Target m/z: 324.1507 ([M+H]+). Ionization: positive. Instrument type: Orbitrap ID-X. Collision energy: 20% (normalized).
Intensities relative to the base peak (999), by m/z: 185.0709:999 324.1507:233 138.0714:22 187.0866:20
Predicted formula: C19H18FN3O. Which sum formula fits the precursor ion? C19H19FN3O+. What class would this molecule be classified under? Ethers. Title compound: 2-(2-fluorophenyl)-N-[3-(pyrimidin-2-yloxy)benzyl]ethanamine. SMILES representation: Fc1ccccc1CCNCc1cccc(Oc2ncccn2)c1.
